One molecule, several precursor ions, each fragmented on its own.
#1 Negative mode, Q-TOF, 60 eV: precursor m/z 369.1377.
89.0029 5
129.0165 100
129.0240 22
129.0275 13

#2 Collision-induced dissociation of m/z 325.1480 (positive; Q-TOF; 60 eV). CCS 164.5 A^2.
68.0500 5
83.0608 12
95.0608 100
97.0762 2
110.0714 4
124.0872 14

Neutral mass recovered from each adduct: 324.1395 from 369.1377 as [M+HCOO]-; 324.1407 from 325.1480 as [M+H]+.
{"formula": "C15H18F2N4O2", "fragments": "from the [M+H]+ precursor, 124.0872 C6H10N3+, 110.0714 C5H8N3+, 95.0608 C5H7N2+, 83.0608 C4H7N2+", "name": "1-[2-(3,4-difluorophenoxy)ethyl]-3-methyl-3-[(1-methyl-1H-pyrazol-4-yl)methyl]urea", "smiles": "CN(Cc1cnn(C)c1)C(=O)NCCOc1ccc(F)c(F)c1"}
